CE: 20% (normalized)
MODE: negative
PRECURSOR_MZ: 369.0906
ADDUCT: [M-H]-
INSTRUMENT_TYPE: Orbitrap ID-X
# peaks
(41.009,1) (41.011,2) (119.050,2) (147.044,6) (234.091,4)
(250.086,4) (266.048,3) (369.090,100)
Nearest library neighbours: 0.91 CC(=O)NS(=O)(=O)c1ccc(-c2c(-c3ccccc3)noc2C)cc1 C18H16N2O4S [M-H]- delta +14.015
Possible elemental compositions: C19H18N2O4S (-2.3 ppm), C9H19ClF4N6OS (+3.5 ppm), C15H20ClN4O3P (+4.7 ppm), C14H21F3N2O2S2 (-4.8 ppm); 73 CHNOPSFCl formulas within 5 ppm
Elemental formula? C19H18N2O4S
Assign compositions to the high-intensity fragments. 234.091 C16H12NO-
Which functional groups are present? amide; sulfonamide; benzene ring
Tentative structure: CCC(=O)NS(=O)(=O)c1ccc(-c2c(-c3ccccc3)noc2C)cc1
Exam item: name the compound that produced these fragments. Parecoxib
